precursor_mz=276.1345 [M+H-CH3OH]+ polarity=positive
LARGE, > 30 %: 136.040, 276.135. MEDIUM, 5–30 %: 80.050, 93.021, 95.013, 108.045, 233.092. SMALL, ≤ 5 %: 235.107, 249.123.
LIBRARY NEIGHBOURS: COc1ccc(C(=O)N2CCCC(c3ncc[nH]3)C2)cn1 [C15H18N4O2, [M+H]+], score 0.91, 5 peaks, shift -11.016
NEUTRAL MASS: 307.1532
FORMULA: C15H21N3O4
PRECURSOR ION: C14H18N3O3+
SMILES: CNC(=O)C1(COC)CCCN1C(=O)c1ccc(OC)nc1
NAME: 2-(methoxymethyl)-1-(6-methoxypyridine-3-carbonyl)-N-methylpyrrolidine-2-carboxamide
INSTRUMENT: Bruker timsTOF Pro 2
COLLISION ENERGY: 20/40/60 eV combined
CCS: 161.3
